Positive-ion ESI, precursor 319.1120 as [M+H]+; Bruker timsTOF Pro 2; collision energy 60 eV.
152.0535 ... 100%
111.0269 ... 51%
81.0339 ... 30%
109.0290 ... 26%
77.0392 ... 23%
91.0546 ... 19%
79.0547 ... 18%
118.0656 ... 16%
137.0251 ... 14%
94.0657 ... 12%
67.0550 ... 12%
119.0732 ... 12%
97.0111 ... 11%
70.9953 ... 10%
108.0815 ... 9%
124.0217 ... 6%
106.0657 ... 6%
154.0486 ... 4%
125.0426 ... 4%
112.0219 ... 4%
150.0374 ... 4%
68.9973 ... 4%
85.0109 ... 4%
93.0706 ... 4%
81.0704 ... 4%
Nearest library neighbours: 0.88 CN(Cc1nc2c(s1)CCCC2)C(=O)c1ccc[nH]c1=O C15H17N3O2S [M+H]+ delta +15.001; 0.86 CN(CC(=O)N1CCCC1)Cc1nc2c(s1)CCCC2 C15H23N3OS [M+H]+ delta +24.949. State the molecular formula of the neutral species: C16H18N2O3S. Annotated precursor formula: C16H19N2O3S+. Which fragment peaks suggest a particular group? 77.0392 = phenyl. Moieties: amide; phenol; benzene ring; thiazole. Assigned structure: CN(Cc1nc2c(s1)CCCC2)C(=O)c1cc(O)cc(O)c1. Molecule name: 3,5-dihydroxy-N-methyl-N-[(4,5,6,7-tetrahydro-1,3-benzothiazol-2-yl)methyl]benzamide.
